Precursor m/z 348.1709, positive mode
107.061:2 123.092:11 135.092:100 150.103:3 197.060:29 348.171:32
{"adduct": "[M+H]+", "formula": "C21H21N3O2", "precursor_ion": "C21H22N3O2+", "fragments": "197.060 C13H9O2+, 150.103 C8H12N3+, 135.092 C8H11N2+, 123.092 C7H11N2+", "groups": "amide, benzene ring, imidazole", "smiles": "O=C(NCc1cnc2n1CCCC2)c1ccccc1Oc1ccccc1", "instrument": "Bruker timsTOF Pro 2", "collision_energy": "40 eV", "ccs": "183.9"}
